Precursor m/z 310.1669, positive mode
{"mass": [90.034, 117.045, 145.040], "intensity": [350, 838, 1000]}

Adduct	[M+H]+
Neutral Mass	309.1590
Candidate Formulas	C9H21ClFN9 (+1.2 ppm), C17H19N5O (+2.1 ppm), C16H24ClN3O (-3.8 ppm), C14H29ClNO2P (-9.1 ppm), C10H24N5O4P (+9.8 ppm); 22 CHNOPSFCl formulas within 10 ppm
Formula	C17H19N5O
Fragments	145.040 C8H5N2O+, 117.045 C7H5N2+, 90.034 C6H4N+
Rdbe	11
Smiles	Cc1nccn1C1CCCN(C(=O)c2cn3ccccc3n2)C1
Instrument	Bruker timsTOF Pro 2
Collision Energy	60 eV
Ccs	174.5
